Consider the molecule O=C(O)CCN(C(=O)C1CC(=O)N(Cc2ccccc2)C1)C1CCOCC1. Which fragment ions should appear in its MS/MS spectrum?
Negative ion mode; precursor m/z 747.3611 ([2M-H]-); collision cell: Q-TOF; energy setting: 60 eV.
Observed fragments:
strong (>30%): 182.0826 [C9H12NO3-] 301.1553 [C17H21N2O3-]
medium (5-30%): 172.0981 [C8H14NO3-] 373.1761 [C20H25N2O5-]
CCS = 267.8
